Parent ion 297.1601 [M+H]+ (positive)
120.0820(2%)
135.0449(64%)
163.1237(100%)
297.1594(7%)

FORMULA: C18H20N2O2
FRAGMENTS: 163.1237 C10H15N2+, 135.0449 C8H7O2+
SMILES: N1(c2ccccc2)CCN(C(=O)c2cc(C)ccc2O)CC1
NAME: 4-methyl-2-(4-phenylpiperazine-1-carbonyl)phenol
INSTRUMENT: Bruker timsTOF Pro 2
COLLISION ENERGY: 20 eV
CCS: 173.8
